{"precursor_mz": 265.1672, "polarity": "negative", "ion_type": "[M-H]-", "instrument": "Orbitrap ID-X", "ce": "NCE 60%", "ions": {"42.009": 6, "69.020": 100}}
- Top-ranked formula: C13H22N4O2
- Structure, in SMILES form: CC(C)(C)C1CCC(CC(=O)O)(n2cnnn2)CC1
